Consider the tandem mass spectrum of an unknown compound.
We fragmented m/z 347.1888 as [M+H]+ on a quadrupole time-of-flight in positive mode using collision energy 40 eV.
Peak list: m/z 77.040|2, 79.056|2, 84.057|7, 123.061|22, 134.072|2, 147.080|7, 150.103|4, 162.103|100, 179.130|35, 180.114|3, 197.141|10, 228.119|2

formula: C18H23FN4O2
smiles: Cn1cnnc1C1CC(O)C(CNC(=O)Cc2cc(C)ccc2F)C1
